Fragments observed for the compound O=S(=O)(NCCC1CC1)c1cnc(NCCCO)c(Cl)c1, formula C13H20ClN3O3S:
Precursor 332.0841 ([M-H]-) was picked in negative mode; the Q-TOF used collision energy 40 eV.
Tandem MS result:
30-100%: [195.069, 274.042 [C10H13ClN3O2S-]]
5-30%: [127.006 [C5H4ClN2-], 159.094, 194.061, 202.969 [C6H4ClN2O2S-], 258.024, 259.030 [C10H12ClN2O2S-], 286.043 [C11H13ClN3O2S-], 332.084 [C13H19ClN3O3S-]]
0-5%: [77.965 [NO2S-], 107.047, 169.007 [C6H5N2O2S-], 170.002 [C5H4N3O2S-], 210.057, 238.067]
Ion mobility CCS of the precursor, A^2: 183.1
